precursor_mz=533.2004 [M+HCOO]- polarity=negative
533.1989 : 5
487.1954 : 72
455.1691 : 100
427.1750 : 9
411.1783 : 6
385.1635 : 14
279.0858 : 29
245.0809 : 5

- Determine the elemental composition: C26H32O9
- Interpreted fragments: 487.1954 C26H31O9-; 455.1691 C25H27O8-; 427.1750 C24H27O7-; 385.1635 C22H25O6-; 279.0858 C14H15O6-
- Which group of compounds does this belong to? Steroids and steroid derivatives / Steroid lactones
- Report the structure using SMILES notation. C=C1CC2(O)C3(C)CCC(=O)C(C)(C)C3=C(O)C(=O)C2(C)C2C(=O)OC(C)(C(=O)OC)C(=O)C12C
- Compound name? Terretonin
- Source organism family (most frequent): Trichocomaceae
- MS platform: Orbitrap ID-X
- Which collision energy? NCE 15%
